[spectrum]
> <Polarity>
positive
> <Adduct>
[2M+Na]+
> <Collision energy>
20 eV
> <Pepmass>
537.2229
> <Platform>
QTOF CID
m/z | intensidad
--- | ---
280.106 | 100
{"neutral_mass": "257.1164", "formula": "C14H15N3O2", "precursor_ion": "C28H30N6NaO4+"}
